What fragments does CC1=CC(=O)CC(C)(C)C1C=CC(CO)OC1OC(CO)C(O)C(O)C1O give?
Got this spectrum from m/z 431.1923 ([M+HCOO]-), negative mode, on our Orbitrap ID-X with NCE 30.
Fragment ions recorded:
44.998	100
89.024	90
59.014	68
101.024	52
71.014	51
119.035	44
113.024	35
205.123	25
179.056	16
161.045	11
143.035	10
385.185	9
